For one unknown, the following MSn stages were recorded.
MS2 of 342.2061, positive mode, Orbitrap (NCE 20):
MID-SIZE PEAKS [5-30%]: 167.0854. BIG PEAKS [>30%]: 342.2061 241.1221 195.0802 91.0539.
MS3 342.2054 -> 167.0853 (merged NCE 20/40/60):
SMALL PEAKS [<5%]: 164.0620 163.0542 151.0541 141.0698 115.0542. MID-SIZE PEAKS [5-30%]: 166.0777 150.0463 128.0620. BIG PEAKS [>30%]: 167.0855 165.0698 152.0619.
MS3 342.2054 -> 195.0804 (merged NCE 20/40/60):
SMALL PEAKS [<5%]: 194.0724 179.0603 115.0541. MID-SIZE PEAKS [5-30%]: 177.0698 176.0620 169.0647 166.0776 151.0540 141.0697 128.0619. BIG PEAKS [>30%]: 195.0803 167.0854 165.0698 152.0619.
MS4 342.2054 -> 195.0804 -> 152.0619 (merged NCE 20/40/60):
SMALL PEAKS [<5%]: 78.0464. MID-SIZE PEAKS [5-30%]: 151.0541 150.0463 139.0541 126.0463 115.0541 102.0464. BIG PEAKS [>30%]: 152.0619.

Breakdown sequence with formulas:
C21H28NO3+ -(C8H17NO3)-> C13H11+
C21H28NO3+ -(C7H17NO2)-> C14H11O+ -(C2H3O)-> C12H8+
Q: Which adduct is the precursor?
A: [M+H]+
Q: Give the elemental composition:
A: C21H27NO3
Q: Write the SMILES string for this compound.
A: CCOc1cccc(CNCC2CCCO2)c1OCc1ccccc1
